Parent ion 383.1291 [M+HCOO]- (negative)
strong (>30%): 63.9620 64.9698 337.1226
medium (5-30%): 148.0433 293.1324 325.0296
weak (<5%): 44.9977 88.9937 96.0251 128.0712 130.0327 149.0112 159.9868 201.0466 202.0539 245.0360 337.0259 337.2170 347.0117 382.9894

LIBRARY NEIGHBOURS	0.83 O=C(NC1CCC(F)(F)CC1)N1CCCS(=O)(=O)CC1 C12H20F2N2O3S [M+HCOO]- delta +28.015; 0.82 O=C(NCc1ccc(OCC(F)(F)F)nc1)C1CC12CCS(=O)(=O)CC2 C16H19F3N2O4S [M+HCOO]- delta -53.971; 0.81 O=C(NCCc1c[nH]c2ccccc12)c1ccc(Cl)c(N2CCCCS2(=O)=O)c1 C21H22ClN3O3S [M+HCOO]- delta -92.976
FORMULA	C16H22N2O4S
NEUTRAL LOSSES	CH2O2 (formic acid from the adduct) to 337.1226
RDBE	7
SMILES	O=C(O)C1CCCN(S(=O)(=O)N(Cc2ccccc2)C2CC2)C1
INSTRUMENT	Orbitrap ID-X
COLLISION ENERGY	stepped or merged NCE 15/20/60
